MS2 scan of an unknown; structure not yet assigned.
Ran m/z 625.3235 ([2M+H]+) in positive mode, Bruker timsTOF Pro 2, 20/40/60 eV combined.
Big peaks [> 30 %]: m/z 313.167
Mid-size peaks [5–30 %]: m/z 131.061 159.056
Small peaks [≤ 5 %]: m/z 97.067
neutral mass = 312.1586
fragments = 313.167 C17H21N4O2+; 159.056 C9H7N2O+; 131.061 C8H7N2+
formula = C17H20N4O2
rdbe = 10
groups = amide, pyridine
smiles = Cc1noc(C)c1C(C)CNC(=O)Cc1c[nH]c2ncccc12
